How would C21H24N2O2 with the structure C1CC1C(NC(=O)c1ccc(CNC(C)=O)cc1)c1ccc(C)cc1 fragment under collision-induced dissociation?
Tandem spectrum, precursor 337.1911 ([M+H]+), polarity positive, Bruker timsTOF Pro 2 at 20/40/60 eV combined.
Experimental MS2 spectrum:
105.0702 39
106.0671 18
117.0700 16
130.0780 25
145.1017 100
176.0709 66
337.1910 15
CCS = 191.5
